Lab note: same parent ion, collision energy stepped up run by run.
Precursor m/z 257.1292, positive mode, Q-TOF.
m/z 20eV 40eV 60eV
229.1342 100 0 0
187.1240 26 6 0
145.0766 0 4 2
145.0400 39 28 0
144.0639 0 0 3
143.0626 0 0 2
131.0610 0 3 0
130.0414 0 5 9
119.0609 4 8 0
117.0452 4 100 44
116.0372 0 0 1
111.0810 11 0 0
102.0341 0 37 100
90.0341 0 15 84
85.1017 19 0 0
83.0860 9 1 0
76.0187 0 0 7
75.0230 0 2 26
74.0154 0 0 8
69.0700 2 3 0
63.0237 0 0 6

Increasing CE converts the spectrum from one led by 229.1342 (C14H17N2O+) to one led by 102.0341 (C7H4N+).
1. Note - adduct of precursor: [M+H-H2O]+
2. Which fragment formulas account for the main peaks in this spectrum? 229.1342 C14H17N2O+, 187.1240 C12H15N2+, 145.0400 C8H5N2O+, 117.0452 C7H5N2+, 111.0810 C7H11O+, 102.0341 C7H4N+, 90.0341 C6H4N+, 85.1017 C6H13+
3. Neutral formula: C15H18N2O3
4. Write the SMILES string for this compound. CCC(CC)(CC(=O)Nc1cccc(C#N)c1)C(=O)O
